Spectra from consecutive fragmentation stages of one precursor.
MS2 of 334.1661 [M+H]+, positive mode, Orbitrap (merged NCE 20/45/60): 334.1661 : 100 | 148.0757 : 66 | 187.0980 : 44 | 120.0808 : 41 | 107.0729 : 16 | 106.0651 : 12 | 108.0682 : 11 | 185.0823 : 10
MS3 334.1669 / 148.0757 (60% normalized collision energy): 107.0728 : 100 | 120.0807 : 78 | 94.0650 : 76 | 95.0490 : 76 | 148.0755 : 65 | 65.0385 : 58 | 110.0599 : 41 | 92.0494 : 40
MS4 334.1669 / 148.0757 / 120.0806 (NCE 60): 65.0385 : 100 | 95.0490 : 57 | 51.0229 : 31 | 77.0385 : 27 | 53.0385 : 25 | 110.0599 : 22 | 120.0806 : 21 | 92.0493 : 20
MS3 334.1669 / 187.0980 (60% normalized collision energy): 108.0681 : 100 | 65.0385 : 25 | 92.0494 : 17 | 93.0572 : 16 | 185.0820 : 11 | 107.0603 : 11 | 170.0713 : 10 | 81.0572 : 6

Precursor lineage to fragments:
C19H20N5O+, minus C10H10N4 gives C9H10NO+, minus CO gives C8H10N+
C19H20N5O+, minus C9H9NO gives C10H11N4+
Formula: C19H19N5O
Smiles: c1(Nc2ncccn2)ccc(NC(=O)CCc2cncc(C)c2)cc1
